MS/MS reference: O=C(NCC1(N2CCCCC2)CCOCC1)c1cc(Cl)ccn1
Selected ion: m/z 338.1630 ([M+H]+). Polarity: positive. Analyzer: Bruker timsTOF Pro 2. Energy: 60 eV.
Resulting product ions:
S (over 30%): 111.9952 [C5H3ClN+]; 86.0971 [C5H12N+] | M (5 to 30%): 139.9905 [C6H3ClNO+]; 97.0655 [C6H9O+]; 76.0188 [C5H2N+] | W (up to 5%): 205.0525 [C11H10ClN2+]; 139.0060 [C6H4ClN2+]; 130.0058; 79.0549 [C6H7+]; 77.0390 [C6H5+]; 69.0704 [C5H9+]
CCS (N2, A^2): 179.9
